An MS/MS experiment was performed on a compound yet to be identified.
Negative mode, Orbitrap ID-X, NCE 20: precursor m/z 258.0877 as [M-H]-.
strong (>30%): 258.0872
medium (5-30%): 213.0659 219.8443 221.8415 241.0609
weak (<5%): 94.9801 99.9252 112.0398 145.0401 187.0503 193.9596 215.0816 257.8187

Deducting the [M-H]- adduct from the precursor gives 258.0877 + 1.0073 = 259.0950 Da.
The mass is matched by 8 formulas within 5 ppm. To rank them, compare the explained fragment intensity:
C13H13N3O3 -2.8 ppm, 65%
C10H17ClF3NO -0.4 ppm, 36%
C11H15F2N3S -1.9 ppm, 20%
C7H14N7O2P +1.2 ppm, 12%
Since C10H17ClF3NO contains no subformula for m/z 145.0401, and C13H13N3O3 yields C8H5N2O-, the latter is preferred.
Fragments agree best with C13H13N3O3, which has 9 rings plus double bonds and a -2.8 ppm error.
Working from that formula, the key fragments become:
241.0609 C13H9N2O3-, loss of ammonia (H3N)
213.0659 C12H9N2O2-, loss of formamide (or NH3 + CO) (CH3NO)
187.0503 C10H7N2O2-, loss of C3H5NO
Bond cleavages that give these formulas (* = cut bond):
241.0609 *c1cccc2c1CN(C1CCC(=O)NC1=O)C2=O
187.0503 *C(=O)C(*)N1Cc2c(N)cccc2C1=O
Class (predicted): Isoindolines
Matched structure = Lenalidomide, C13H13N3O3, Nc1cccc2c1CN(C1CCC(=O)NC1=O)C2=O
